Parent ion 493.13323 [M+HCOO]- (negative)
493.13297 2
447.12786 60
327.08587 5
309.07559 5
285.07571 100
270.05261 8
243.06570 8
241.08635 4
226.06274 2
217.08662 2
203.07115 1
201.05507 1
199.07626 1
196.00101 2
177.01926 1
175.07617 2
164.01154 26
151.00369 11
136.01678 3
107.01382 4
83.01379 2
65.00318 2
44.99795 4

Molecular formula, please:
C22H24O10
Assigned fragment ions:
447.12786 C22H23O10-; 285.07571 C16H13O5-; 164.01154 C8H4O4-
Class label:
Flavonoids / Flavonoid glycosides
Natural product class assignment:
Shikimates and Phenylpropanoids; Flavonoids; Flavanones
Which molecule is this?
Isosakuranin
Give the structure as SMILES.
C1C(=O)c2c(O)cc(OC3OC(CO)C(O)C(O)C3O)cc2OC1c1ccc(OC)cc1
In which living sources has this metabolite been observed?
Prunus verecunda, Prunus leveilleana, Prunus serrulata, Prunus cerasoides
MS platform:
Orbitrap ID-X
Collision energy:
stepped or merged NCE 15/20/60
